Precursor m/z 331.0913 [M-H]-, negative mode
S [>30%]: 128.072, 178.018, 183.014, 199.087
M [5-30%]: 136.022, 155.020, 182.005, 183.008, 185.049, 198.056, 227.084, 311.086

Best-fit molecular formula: C14H15F3N2O4
Structure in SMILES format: O=C(O)C1CCN(C(=O)c2ncccc2OCC(F)(F)F)CC1
Identify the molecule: 1-[3-(2,2,2-trifluoroethoxy)pyridine-2-carbonyl]piperidine-4-carboxylic acid
MS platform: Bruker timsTOF Pro 2
Energy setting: 40 eV
Collision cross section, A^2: 185.6
